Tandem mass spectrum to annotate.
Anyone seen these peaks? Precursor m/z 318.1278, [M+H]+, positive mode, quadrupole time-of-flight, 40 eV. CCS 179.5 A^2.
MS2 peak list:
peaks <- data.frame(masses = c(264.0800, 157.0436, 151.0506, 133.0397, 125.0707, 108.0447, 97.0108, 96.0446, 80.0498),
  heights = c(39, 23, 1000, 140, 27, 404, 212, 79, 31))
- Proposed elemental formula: C16H19N3O2S
- Structure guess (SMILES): O=C(NCc1ccc(OCC2CC2)nc1)NCc1ccsc1
